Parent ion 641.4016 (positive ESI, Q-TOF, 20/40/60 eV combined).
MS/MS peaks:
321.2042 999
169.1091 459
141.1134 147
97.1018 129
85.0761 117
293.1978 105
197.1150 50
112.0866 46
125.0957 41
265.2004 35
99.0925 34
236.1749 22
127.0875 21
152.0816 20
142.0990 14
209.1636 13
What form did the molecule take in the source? [2M+H]+
State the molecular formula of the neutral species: C15H24N6O2
Annotated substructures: amide, piperazine
Inferred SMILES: O=C(CC1CCCCC1)N1CCN(C(=O)Cn2cnnn2)CC1
